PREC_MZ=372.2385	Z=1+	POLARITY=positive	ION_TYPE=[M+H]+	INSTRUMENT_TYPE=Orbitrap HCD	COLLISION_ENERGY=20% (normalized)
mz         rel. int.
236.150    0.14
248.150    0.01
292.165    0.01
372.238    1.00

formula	C20H29N5O2
fragments	236.150 C11H18N5O+
groups	amide; primary amine; pyrrolidine; pyrimidine
smiles	C1CC2(CC=CCN2C(=O)c2nc(C)c(C)c(N3CCC(N)C3)n2)CCO1
